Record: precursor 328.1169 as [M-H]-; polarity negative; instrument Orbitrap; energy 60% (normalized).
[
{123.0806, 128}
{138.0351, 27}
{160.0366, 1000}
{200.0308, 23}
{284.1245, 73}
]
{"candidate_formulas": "C16H18F3NO3 (+0.9 ppm), C19H20FNOS (-2.4 ppm), C11H19ClF3N5O (+3.5 ppm); 27 CHNOPSFCl formulas within 5 ppm", "formula": "C16H18F3NO3", "rdbe": "7", "name": "(1-{2-oxo-2-[4-(trifluoromethyl)anilino]ethyl}cyclopentyl)acetic acid", "smiles": "O=C(O)CC1(CC(=O)Nc2ccc(C(F)(F)F)cc2)CCCC1"}
